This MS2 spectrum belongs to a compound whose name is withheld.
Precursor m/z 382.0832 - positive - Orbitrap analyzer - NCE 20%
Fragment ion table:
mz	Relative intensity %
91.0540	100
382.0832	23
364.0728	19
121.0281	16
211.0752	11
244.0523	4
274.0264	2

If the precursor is [M+H]+, then M = 382.0832 - 1.0073 = 381.0759 Da.
Accurate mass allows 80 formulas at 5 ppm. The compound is C21H16ClNO4 (-2.3 ppm, 14 rings plus double bonds).
Explaining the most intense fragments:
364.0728 C21H15ClNO3+, loss of water (H2O)
244.0523 C14H11ClNO+, loss of C7H6O3
211.0752 C14H11O2+, loss of C7H6ClNO2
121.0281 C7H5O2+, loss of C14H12ClNO2
91.0540 C7H7+, loss of C14H10ClNO4; benzyl/tropylium
The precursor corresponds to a C21H16ClNO4 species with structure c1(C(=O)Nc2ccc(Cl)c(C(=O)O)c2)ccc(OCc2ccccc2)cc1.
